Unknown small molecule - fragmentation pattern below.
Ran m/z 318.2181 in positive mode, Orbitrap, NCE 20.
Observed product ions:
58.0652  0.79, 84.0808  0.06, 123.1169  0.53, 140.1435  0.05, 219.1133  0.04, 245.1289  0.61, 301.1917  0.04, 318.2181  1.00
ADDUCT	[M+H]+
NEUTRAL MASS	317.2103
PRECURSOR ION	C18H28N3O2+
FRAGMENTS	245.1289 C14H17N2O2+, 123.1169 C9H15+, 58.0652 C3H8N+
FORMULA	C18H27N3O2
GROUPS	amide; secondary amine; benzene ring; piperidine
SMILES	Cc1ccc(NC(=O)C(=O)NC2CC(C)(C)NC(C)(C)C2)cc1
